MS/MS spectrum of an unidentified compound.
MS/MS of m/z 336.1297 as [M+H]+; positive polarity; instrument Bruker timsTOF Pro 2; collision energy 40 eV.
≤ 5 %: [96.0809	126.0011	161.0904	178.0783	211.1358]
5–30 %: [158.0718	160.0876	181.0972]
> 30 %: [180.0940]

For [M+H]+ the neutral molecule weighs 336.1297 - 1.0073 = 335.1224.
formula_candidates=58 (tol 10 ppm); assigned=C15H18FN5OS; error=+2.4 ppm; rdbe=9
Here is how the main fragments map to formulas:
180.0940 C9H11FN3+, loss of C6H8N2OS
158.0718 C9H8N3+, loss of C6H11FN2OS
96.0809 C6H10N+, loss of C9H9FN4OS
It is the C15H18FN5OS compound drawn as CN(CC1CC(F)CN1c1cccnn1)C(=O)Nc1ccsc1.
